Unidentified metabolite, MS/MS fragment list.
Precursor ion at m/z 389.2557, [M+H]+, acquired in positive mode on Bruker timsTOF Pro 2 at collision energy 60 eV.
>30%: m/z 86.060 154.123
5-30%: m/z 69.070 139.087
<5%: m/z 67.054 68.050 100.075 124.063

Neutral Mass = 388.2474
Precursor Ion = C21H33N4O3+
Fragments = 154.123 C9H16NO+, 139.087 C7H11N2O+, 124.063 C6H8N2O+, 86.060 C4H8NO+, 69.070 C5H9+
Formula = C21H32N4O3
Rdbe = 8
Groups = amide; tertiary amine; aniline nitrogen; pyridine; morpholine; pyrrolidine
Smiles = CN(C)c1ncccc1OC1CCN(C(=O)C2COCCN2CC2CCC2)C1
